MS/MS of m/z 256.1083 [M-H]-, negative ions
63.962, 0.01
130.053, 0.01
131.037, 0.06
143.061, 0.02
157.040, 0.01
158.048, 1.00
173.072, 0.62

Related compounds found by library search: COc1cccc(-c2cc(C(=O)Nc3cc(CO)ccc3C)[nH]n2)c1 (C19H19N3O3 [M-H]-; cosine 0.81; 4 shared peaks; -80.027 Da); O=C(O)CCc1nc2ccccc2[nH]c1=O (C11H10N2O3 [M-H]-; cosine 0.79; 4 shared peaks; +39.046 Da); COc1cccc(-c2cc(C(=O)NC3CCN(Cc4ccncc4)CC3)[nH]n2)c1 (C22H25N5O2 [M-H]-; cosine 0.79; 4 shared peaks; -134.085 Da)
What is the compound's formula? C14H15N3O2
Product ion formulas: 173.072 C10H9N2O-, 158.048 C9H6N2O-
Report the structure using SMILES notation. Cn1c(=O)ccc2ccc(NC(=O)NC3CC3)cc21
MS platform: Orbitrap ID-X
CE: NCE 60%
